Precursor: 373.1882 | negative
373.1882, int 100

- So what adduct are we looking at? [M-H]-
- Suggest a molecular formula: C19H26N4O4
- Instrument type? Orbitrap ID-X
- Energy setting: NCE 20%
